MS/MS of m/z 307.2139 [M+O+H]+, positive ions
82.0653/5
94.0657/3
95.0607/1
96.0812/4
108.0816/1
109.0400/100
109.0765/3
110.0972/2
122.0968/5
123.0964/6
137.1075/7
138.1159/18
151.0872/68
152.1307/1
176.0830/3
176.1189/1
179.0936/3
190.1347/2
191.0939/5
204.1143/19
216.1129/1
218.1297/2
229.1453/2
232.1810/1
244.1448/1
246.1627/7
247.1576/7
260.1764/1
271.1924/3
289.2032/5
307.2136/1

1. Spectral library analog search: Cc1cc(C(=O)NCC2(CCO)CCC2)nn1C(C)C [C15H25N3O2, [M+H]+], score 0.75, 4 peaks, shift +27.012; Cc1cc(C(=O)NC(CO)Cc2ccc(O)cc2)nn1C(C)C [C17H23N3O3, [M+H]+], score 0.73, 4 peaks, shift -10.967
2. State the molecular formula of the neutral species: C16H26N4O
3. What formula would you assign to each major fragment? 204.1143 C11H14N3O+, 151.0872 C8H11N2O+, 109.0400 C5H5N2O+
4. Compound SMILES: CC(C)n1nc(C(=O)N2CCCC3CN(C)CC32)cc1C
5. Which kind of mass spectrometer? Bruker timsTOF Pro 2
6. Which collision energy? 40 eV
7. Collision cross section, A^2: 174.3
